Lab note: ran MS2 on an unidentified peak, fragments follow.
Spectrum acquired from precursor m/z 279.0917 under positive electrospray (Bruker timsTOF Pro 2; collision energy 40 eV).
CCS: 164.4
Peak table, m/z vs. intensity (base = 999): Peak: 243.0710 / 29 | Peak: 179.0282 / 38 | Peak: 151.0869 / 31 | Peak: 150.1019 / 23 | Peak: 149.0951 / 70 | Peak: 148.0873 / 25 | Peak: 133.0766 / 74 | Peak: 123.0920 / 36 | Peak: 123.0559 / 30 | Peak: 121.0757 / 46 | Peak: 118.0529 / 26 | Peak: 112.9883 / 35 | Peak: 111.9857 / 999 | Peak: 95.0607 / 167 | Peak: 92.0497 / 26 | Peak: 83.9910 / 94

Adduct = [M+H]+
Formula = C12H14N4O2S
Smiles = Cn1cc(C2OCCC2NC(=O)c2cscn2)cn1
